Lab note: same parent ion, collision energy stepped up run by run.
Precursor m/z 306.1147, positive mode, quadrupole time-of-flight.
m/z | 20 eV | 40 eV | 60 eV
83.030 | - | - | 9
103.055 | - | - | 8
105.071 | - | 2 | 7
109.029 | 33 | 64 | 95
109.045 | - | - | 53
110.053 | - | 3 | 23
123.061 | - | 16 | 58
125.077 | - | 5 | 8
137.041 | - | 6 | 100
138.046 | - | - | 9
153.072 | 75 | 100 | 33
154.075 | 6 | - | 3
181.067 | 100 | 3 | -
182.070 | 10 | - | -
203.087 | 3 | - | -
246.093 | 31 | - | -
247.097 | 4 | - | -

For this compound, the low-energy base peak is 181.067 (C10H10FO2+) and the high-energy base peak is 137.041 (C8H6FO+).
- How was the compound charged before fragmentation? [M+H]+
- Formula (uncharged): C16H16FNO4
- Assigned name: methyl 2-(4-fluoro-3-methylphenyl)-2-[(5-methylfuran-2-yl)formamido]acetate
- Deduced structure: COC(=O)C(NC(=O)c1ccc(C)o1)c1ccc(F)c(C)c1
